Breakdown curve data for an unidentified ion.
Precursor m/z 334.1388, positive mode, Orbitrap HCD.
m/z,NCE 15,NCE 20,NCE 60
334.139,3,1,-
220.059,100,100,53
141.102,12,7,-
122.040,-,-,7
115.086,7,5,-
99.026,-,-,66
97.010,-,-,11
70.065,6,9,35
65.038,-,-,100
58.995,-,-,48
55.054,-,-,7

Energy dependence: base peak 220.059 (C12H11FNS+) at low CE -> 65.038 (C5H5+) at high CE.
adduct: [M+H]+
fragments: 220.059 C12H11FNS+; 141.102 C7H13N2O+; 70.065 C4H8N+; 65.038 C5H5+
formula: C17H20FN3OS
smiles: Cc1nc(-c2ccc(F)cc2)sc1C(C)NC(=O)C1CCCN1
